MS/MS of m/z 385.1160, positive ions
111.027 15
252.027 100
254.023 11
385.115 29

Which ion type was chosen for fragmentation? [M+H]+. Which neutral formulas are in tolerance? C13H25ClF4N2S2 (+0.9 ppm), C19H20N4OS2 (+2.3 ppm), C19H20F3O3P (-3.9 ppm), C18H19ClF2N2O3 (+9.1 ppm); 156 CHNOPSFCl formulas within 10 ppm. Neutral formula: C19H20N4OS2. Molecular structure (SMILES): O=C(CSc1nncn1CCc1cccs1)N1CCc2ccccc2C1. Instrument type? Bruker timsTOF Pro 2. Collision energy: 20 eV. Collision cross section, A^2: 187.6.
